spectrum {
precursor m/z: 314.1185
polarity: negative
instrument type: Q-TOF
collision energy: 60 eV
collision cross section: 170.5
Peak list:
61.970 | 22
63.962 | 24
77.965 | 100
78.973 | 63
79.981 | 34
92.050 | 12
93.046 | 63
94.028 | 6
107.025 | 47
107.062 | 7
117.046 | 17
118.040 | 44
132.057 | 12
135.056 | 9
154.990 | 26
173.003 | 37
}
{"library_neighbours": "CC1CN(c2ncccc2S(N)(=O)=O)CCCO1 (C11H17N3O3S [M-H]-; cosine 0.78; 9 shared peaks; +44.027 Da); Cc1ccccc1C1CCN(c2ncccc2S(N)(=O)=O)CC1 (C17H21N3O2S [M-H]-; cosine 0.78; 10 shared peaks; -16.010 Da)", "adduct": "[M-H]-", "formula": "C13H21N3O4S", "precursor_ion": "C13H20N3O4S-", "fragments": "154.990 C5H3N2O2S-; 117.046 C7H5N2-; 93.046 C5H5N2-; 79.981 H2NO2S-; 78.973 HNO2S-; 77.965 NO2S-; 63.962 O2S-; 61.970 NOS-", "smiles": "CC(C)OCC1CN(c2ncccc2S(N)(=O)=O)CCO1"}
